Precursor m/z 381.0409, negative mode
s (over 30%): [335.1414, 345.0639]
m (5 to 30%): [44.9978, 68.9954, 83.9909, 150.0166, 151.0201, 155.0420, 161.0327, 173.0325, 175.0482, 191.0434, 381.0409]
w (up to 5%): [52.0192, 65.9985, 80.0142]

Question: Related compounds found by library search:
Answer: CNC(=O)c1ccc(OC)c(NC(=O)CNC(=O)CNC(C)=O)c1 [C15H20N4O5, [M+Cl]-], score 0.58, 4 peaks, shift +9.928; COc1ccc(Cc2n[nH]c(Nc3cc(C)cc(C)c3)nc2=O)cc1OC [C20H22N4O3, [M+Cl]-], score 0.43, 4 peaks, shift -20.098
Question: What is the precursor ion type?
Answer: [M+Cl]-
Question: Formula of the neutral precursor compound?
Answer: C13H13F3N4O2S
Question: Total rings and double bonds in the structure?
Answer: 8
Question: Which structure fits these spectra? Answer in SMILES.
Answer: O=C(Cn1nc(C(F)(F)F)c2c1CCOC2)NCc1nccs1
Question: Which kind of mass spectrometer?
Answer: Orbitrap ID-X, MSn scans merged into one pseudo-MS2
Question: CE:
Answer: stepped or merged NCE 15/20/40/60
